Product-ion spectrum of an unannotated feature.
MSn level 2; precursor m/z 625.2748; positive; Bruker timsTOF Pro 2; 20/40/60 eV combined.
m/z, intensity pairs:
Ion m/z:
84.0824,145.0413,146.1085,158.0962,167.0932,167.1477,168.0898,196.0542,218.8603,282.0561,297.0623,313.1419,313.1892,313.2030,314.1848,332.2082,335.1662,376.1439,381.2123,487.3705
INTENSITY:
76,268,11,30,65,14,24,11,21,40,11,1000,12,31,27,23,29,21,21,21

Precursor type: [2M+H]+. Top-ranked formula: C15H16N6O2. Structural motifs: amide, methoxy, benzene ring, pyrrolidine, pyrazole. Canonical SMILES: COC1CC(c2ncn[nH]2)N(C(=O)c2cccc3[nH]ncc23)C1. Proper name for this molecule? 4-[(2S,4R)-4-methoxy-2-(1H-1,2,4-triazol-5-yl)pyrrolidine-1-carbonyl]-1H-indazole.
